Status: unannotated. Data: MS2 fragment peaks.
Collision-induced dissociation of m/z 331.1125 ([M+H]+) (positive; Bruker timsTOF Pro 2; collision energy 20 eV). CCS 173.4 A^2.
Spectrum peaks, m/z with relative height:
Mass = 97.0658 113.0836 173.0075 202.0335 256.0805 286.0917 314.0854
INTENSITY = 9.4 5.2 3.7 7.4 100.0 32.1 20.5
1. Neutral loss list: H3N (ammonia) to 314.0854; CH3NO (formamide (or NH3 + CO)) to 286.0917
2. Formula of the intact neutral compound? C14H19FN2O4S
3. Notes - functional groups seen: amide; sulfonamide; benzene ring; aryl fluoride
4. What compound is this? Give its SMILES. Cc1ccc(F)cc1S(=O)(=O)NCC1(C(N)=O)CCOCC1
